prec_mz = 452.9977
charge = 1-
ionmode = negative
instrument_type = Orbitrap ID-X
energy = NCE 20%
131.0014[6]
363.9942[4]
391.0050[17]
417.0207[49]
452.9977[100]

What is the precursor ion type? [M-H]-. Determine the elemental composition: C18H15ClN2O6S2. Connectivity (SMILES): Cc1cc2c(cc1CC(=O)c1sccc1S(=O)(=O)Nc1onc(C)c1Cl)OCO2. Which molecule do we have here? Sitaxsentan.
